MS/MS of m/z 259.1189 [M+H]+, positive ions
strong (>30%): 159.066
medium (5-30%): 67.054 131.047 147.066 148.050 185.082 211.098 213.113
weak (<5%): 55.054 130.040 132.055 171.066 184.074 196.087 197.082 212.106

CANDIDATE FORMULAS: C13H14N4O2 (-0.2 ppm), C9H19FO7 (+0.6 ppm), C8H14F4N4O (+4.8 ppm); 10 CHNOPSFCl formulas within 5 ppm
FORMULA: C13H14N4O2
FRAGMENTS: 211.098 C12H11N4+; 185.082 C10H9N4+; 159.066 C8H7N4+; 131.047 C7H5N3+; 67.054 C5H7+
SMILES: O=C(O)C1CCN(c2ccc3nccnc3n2)CC1
INSTRUMENT: Orbitrap ID-X
COLLISION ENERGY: NCE 60%
